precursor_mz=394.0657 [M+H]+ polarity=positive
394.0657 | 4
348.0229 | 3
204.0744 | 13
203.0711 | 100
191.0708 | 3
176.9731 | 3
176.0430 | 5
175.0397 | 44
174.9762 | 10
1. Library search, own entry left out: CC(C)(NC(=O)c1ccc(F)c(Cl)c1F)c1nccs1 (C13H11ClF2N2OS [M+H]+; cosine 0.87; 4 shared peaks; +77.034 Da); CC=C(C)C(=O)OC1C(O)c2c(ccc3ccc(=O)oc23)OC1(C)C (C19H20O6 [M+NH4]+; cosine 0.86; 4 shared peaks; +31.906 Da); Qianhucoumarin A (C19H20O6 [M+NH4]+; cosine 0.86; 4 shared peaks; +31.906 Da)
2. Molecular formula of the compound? C19H14ClF2NO4
3. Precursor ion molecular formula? C19H15ClF2NO4+
4. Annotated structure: CCOC(=O)c1oc2ccccc2c1CNC(=O)c1cc(F)c(F)cc1Cl
5. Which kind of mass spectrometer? Bruker timsTOF Pro 2
6. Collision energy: 20 eV
7. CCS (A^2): 186.7
